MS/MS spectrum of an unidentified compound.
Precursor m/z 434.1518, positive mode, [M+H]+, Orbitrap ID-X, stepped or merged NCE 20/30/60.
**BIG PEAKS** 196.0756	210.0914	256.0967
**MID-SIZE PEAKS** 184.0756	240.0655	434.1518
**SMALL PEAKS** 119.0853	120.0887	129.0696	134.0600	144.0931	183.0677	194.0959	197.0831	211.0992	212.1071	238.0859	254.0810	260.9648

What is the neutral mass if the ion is [M+H]+? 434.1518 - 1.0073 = 433.1445 Da.
Taking C26H24ClNO3 from the 101 candidates at 5 ppm (+0.1 ppm error, RDBE 15).
Subformula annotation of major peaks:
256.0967 C15H14NO3+, loss of C11H11Cl
240.0655 C14H10NO3+, loss of C12H15Cl
212.1071 C14H14NO+, loss of C12H11ClO2
210.0914 C14H12NO+, loss of C12H13ClO2
196.0756 C13H10NO+, loss of C13H15ClO2
184.0756 C12H10NO+, loss of C14H15ClO2
183.0677 C12H9NO+, loss of C14H16ClO2
Observed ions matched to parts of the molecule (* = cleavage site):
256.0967 *Oc1ccc2ncc(C=CC(=O)O)c(C3CC3)c2c1
240.0655 *c1c(C=CC(=O)O)cnc2ccc(OC(*)C)cc12
212.1071 *c1cnc2ccc(OC(*)C)cc2c1C1CC1
184.0756 *Oc1ccc2ncc(*)c(C3CC3)c2c1
Spectrum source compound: CC(Oc1ccc2ncc(C=CC(=O)O)c(C3CC3)c2c1)c1c(Cl)cccc1C1CC1, C26H24ClNO3.
